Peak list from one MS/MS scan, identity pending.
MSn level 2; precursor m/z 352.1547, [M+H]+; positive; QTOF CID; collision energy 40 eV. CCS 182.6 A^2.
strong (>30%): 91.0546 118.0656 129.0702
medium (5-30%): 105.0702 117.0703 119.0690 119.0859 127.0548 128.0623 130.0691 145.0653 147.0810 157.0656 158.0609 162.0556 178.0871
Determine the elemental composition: C21H21NO4
Structural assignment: c1ccc2c(c1)C(CC(=O)O)CN2C(=O)C1COCC1c1ccccc1
